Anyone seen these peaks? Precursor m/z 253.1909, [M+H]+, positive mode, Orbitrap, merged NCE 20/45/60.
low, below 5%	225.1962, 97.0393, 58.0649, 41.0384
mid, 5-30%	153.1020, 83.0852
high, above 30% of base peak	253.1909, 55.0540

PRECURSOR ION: C14H25N2O2+
FRAGMENTS: 225.1962 C13H25N2O+, 153.1020 C8H13N2O+, 83.0852 C6H11+, 55.0540 C4H7+
FORMULA: C14H24N2O2
RDBE: 4
SMILES: CC(C)CC1COC(C2=NC(CC(C)C)CO2)=N1
